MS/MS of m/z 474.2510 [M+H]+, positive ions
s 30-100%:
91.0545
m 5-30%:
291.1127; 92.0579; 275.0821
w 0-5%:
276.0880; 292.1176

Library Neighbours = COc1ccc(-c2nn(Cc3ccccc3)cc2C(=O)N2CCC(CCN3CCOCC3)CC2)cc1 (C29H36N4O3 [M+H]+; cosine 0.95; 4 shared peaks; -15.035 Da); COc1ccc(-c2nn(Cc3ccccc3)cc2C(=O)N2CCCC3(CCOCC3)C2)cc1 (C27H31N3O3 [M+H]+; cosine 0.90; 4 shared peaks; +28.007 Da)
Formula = C27H31N5O3
Fragments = 291.1127 C18H15N2O2+; 275.0821 C17H11N2O2+; 91.0545 C7H7+
Smiles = COc1ccccc1-c1nn(Cc2ccccc2)cc1C(=O)N1CCN(CC(=O)NC2CC2)CC1
Instrument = Bruker timsTOF Pro 2
Collision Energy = 60 eV
Ccs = 223.7
